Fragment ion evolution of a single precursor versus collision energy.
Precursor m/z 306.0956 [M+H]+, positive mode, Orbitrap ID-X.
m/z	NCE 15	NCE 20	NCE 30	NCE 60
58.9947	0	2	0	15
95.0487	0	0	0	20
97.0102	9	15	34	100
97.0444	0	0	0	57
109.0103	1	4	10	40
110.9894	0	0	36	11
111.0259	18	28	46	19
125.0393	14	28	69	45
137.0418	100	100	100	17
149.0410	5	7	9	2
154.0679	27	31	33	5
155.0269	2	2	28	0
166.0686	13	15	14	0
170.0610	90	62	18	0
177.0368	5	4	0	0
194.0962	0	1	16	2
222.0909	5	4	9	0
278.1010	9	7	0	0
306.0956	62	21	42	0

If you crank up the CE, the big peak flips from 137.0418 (C8H9S+) to 97.0102 (C5H5S+).
Question: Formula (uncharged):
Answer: C16H16FNO2S
Question: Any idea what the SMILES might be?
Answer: O=C(COc1ccccc1F)NCC1(c2cccs2)CC1
